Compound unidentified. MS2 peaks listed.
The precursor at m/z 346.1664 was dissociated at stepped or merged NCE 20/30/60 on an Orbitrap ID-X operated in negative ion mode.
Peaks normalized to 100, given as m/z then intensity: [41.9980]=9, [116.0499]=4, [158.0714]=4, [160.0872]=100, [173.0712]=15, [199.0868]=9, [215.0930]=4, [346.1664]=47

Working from [M-H]-: M = 346.1664 + 1.0073 = 347.1737 Da.
5 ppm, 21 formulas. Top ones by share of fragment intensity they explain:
C12H25N7O3S -0.8 ppm, 78%
C20H21N5O -2.7 ppm, 100%
C12H23ClFN9 -3.5 ppm, 92%
C13H26N5O4P +4.1 ppm, 78%
C20H21N5O explains m/z 41.9980 as CNO-, a fragment for which C12H23ClFN9 has no subformula.
The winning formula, C20H21N5O, shows a -2.7 ppm deviation and RDBE 13.
Going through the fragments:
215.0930 C11H11N4O-, loss of C9H9N
199.0868 C12H11N2O-, loss of C8H9N3
173.0712 C10H9N2O-, loss of C10H11N3
160.0872 C9H10N3-, loss of C11H10N2O
41.9980 CNO-, loss of C19H20N4; cyanate
Structural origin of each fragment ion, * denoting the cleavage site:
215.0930 *C(=O)NCCCc1cnc2cc(C)nn2c1
199.0868 *CCNC(=O)Cn1ccc2ccccc21
173.0712 *NC(=O)Cn1ccc2ccccc21
160.0872 *CCc1cnc2cc(C)nn2c1
Structure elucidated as Cc1cc2ncc(CCCNC(=O)Cn3ccc4ccccc43)cn2n1; its formula is C20H21N5O.
Remember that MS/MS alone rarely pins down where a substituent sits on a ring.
